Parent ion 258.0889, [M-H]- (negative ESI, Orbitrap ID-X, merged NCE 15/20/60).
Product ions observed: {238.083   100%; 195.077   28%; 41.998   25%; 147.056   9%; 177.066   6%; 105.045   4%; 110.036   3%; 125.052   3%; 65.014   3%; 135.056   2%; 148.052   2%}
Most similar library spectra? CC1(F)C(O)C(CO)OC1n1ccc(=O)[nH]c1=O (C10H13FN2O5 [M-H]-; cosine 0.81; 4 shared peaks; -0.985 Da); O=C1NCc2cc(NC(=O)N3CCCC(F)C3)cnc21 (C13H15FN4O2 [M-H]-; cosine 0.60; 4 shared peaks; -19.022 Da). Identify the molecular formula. C10H14FN3O4. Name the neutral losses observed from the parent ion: FH (hydrogen fluoride) to 238.083. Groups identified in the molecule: alcohol, pyrimidine. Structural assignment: CC1(F)C(O)C(CO)OC1n1ccc(N)nc1=O.
